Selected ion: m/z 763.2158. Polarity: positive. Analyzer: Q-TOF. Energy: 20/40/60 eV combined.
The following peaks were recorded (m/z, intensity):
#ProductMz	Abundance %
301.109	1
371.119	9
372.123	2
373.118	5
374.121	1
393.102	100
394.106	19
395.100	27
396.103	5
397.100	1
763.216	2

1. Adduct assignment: [2M+Na]+
2. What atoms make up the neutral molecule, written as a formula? C17H23ClN2O3S
